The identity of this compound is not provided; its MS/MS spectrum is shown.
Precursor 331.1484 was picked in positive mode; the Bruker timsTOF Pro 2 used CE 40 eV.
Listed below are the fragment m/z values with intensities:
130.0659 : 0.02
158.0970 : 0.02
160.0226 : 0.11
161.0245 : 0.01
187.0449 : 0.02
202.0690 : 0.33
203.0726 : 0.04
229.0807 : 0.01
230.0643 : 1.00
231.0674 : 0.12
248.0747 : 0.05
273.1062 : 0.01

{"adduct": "[M+H]+", "formula": "C18H22N2O2S", "name": "2-methyl-4-{2-[4-(propan-2-yl)phenyl]-1,3-thiazole-4-carbonyl}morpholine", "smiles": "CC1CN(C(=O)c2csc(-c3ccc(C(C)C)cc3)n2)CCO1"}
